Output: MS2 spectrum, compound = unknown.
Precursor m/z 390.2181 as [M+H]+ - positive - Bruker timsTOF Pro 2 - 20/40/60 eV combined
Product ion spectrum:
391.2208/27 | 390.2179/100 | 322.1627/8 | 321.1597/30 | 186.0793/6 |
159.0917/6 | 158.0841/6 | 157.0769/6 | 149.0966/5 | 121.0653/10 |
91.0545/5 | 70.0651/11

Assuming [M+H]+, subtracting the adduct gives 390.2181 - 1.0073 = 389.2108 Da for the neutral.
The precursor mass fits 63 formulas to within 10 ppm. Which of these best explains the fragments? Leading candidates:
C24H27N3O2 +1.3 ppm, 71%
C14H25F2N9O2 +2.3 ppm, 71%
C19H28ClN7 +3.5 ppm, 71%
C17H24FN9O +5.2 ppm, 71%
Both C24H27N3O2 and C19H28ClN7 account for the product ions equally. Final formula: C24H27N3O2 (+1.3 ppm, RDBE 13).
Top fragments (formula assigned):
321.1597 C20H21N2O2+, loss of C4H7N
186.0793 C11H10N2O+, loss of C13H18NO
159.0917 C10H11N2+, loss of C14H17NO2
158.0841 C10H10N2+, loss of C14H18NO2
157.0769 C10H9N2+, loss of C14H19NO2
121.0653 C8H9O+, loss of C16H19N3O
70.0651 C4H8N+, loss of C20H20N2O2; pyrrolinium (proline/pyrrolidine immonium)
Fragment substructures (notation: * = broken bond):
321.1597 *C(=O)CC(*)c1nc2ccccc2n1CCCOc1ccccc1C
159.0917 *CCCn1c(*)nc2ccccc21
158.0841 *CCCn1c(*)nc2ccccc21
157.0769 *CCCn1c(*)nc2ccccc21
Assigned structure C=CCN1CC(c2nc3ccccc3n2CCCOc2ccccc2C)CC1=O; molecular formula C24H27N3O2.
